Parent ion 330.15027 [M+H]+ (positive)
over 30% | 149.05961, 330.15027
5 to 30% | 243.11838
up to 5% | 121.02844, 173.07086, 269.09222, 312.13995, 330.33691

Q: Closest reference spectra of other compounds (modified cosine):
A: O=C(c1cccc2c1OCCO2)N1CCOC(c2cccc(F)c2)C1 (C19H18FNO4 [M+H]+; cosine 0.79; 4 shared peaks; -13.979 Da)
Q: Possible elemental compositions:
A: C11H22ClF2N5O2 (0.0 ppm), C10H22F2N5O3P (+0.5 ppm), C19H20FNO3 (+0.8 ppm); 24 CHNOPSFCl formulas within 5 ppm
Q: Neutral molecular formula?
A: C19H20FNO3
Q: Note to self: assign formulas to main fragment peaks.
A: 149.05961 C9H9O2+
Q: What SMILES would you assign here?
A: CCOc1ccc(C(=O)N2CCOC(c3cccc(F)c3)C2)cc1
Q: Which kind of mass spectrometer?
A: Orbitrap ID-X
Q: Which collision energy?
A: 20% (normalized)
